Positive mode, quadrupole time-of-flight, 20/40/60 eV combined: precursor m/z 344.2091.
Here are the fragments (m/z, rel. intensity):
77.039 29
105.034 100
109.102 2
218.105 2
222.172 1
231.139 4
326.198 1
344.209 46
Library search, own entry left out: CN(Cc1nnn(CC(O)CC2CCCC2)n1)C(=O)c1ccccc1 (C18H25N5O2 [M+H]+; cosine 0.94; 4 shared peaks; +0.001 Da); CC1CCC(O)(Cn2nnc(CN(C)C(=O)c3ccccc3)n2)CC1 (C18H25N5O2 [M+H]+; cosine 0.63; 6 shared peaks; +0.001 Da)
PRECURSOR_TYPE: [M+H]+
What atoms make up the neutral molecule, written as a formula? C18H25N5O2
Formula, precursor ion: C18H26N5O2+
What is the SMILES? CN(Cc1nnn(CC(O)C2CCCCC2)n1)C(=O)c1ccccc1
